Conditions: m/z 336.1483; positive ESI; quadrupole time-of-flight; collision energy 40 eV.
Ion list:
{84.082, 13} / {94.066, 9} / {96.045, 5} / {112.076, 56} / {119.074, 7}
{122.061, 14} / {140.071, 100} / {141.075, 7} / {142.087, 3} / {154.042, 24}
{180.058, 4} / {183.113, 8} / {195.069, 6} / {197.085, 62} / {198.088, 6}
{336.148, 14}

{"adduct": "[M+H]+", "formula": "C17H22ClN3O2", "groups": "amide; lactam; aniline nitrogen; benzene ring; piperazine; aryl chloride", "name": "4-[4-(4-chlorophenyl)piperazine-1-carbonyl]-1-methylpiperidin-2-one", "smiles": "CN1CCC(C(=O)N2CCN(c3ccc(Cl)cc3)CC2)CC1=O"}
